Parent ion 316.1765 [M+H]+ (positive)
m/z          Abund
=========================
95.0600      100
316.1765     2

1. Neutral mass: 315.1695
2. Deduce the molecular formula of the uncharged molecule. C16H21N5O2
3. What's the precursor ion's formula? C16H22N5O2+
4. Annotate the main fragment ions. 95.0600 C5H7N2+
5. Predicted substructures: amide, pyridine, morpholine, pyrazole
6. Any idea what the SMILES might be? CN(Cc1cnn(C)c1)C(=O)c1cc(N2CCOCC2)ccn1
7. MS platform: Orbitrap ID-X
8. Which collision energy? NCE 20
